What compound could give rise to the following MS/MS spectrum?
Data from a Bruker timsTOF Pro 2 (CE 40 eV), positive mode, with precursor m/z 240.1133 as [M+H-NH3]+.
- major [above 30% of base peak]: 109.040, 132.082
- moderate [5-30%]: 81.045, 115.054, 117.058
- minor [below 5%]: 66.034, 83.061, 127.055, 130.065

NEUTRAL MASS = 256.1324
PRECURSOR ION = C14H14N3O+
FRAGMENTS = 132.082 C9H10N+, 117.058 C8H7N+, 115.054 C9H7+, 109.040 C5H5N2O+, 83.061 C4H7N2+, 81.045 C4H5N2+
FORMULA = C14H16N4O
RDBE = 9
GROUPS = amide, primary amine, benzene ring, imidazole
SMILES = Cc1nc(C(=O)NC2Cc3ccccc3C2N)c[nH]1
